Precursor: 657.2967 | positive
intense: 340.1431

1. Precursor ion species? [2M+Na]+
2. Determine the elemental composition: C17H20FN3O2
3. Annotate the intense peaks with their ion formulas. 340.1431 C17H20FN3NaO2+
4. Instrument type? Bruker timsTOF Pro 2
5. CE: stepped 20/40/60 eV
6. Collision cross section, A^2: 238.9
